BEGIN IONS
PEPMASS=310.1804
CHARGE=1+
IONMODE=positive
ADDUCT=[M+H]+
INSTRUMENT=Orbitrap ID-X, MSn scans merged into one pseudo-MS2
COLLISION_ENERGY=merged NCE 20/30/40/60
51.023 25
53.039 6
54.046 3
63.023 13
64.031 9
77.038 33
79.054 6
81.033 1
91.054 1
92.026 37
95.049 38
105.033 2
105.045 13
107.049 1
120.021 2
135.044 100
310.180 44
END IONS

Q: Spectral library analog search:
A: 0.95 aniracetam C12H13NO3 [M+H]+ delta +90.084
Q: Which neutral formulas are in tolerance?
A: C20H23NO2 (+0.8 ppm), C13H23N7S (-1.4 ppm), C10H21F2N7O2 (+2.1 ppm), C12H27N3O4S (+2.9 ppm); 10 CHNOPSFCl formulas within 5 ppm
Q: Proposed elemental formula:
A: C20H23NO2
Q: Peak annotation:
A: 135.044 C8H7O2+; 95.049 C6H7O+; 92.026 C6H4O+
Q: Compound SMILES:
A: COc1ccccc1C(=O)N1CCC(Cc2ccccc2)CC1
